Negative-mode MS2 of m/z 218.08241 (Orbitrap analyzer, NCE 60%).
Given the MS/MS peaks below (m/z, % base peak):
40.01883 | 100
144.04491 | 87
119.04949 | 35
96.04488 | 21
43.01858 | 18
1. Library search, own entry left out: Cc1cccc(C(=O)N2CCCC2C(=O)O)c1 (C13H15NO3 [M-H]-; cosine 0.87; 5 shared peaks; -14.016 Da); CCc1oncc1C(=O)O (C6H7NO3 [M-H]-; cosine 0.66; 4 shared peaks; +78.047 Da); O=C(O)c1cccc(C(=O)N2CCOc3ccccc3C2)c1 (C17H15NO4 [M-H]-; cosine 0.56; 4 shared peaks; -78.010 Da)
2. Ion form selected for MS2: [M-H]-
3. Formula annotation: C12H13NO3
4. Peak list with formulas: 144.04491 C9H6NO-; 96.04488 C5H6NO-; 43.01858 C2H3O-; 40.01883 C2H2N-
5. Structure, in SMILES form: C1CCN(C(=O)c2ccccc2)C1C(=O)O
